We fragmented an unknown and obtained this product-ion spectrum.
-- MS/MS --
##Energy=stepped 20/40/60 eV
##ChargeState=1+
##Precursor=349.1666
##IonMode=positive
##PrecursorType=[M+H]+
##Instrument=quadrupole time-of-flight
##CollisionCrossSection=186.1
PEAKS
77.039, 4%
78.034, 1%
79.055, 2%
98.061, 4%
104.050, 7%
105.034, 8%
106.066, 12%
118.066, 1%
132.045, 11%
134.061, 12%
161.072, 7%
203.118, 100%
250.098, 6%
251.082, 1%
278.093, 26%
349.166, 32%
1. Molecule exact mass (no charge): 348.1586
2. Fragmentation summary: 278.093 C16H12N3O2+, 203.118 C12H15N2O+, 134.061 C8H8NO+, 132.045 C8H6NO+, 106.066 C7H8N+
3. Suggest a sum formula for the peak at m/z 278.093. C16H12N3O2+
4. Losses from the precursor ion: C4H9N (pyrrolidine) to 278.093
5. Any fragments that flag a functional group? 105.034 = benzoyl, 77.039 = phenyl
6. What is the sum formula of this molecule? C20H20N4O2
7. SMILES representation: O=C(c1cccc(NCc2noc(-c3ccccc3)n2)c1)N1CCCC1
